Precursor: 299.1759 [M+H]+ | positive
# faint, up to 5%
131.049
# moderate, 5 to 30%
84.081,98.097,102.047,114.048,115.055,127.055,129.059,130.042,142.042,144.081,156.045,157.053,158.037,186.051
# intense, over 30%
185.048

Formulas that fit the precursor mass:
C18H22N2O2 (+1.7 ppm), C8H20F2N8O2 (+3.0 ppm), C11H27N2O5P (+9.6 ppm); 25 CHNOPSFCl formulas within 10 ppm
Which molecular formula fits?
C18H22N2O2
Which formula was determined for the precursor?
C18H23N2O2+
Main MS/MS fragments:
185.048 C11H7NO2+, 157.053 C10H7NO+, 156.045 C10H6NO+, 142.042 C10H6O+, 129.059 C9H7N+
Which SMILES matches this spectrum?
c1[nH]cc(-c2ccccc2OC)c1C(=O)N1CCCC(C)C1
MS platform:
Bruker timsTOF Pro 2
Collision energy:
60 eV
Collision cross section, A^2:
170.7
